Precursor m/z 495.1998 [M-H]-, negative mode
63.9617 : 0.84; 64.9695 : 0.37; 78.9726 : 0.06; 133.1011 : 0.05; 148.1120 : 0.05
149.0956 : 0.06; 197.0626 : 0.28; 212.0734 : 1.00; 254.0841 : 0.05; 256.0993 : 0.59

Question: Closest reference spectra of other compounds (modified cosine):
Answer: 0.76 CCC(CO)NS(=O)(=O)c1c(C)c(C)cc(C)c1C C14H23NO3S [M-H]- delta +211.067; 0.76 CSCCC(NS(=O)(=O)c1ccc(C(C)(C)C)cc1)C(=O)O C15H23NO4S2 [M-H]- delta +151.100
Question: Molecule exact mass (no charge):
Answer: 496.2066
Question: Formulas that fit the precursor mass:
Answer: C24H36N2O5S2 (+1.0 ppm), C25H32N6OS2 (-1.7 ppm), C17H34ClFN10S2 (-2.2 ppm), C19H37ClN6O3S2 (+2.8 ppm), C22H30F6N4S (-5.0 ppm); 160 CHNOPSFCl formulas within 5 ppm
Question: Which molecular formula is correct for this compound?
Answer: C24H36N2O5S2
Question: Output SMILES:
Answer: c1(C)c(C)cc(C)c(C)c1S(=O)(=O)N(CCO)CCNS(=O)(=O)c1c(C)c(C)cc(C)c1C
Question: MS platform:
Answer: Orbitrap ID-X
Question: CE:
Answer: 60% (normalized)
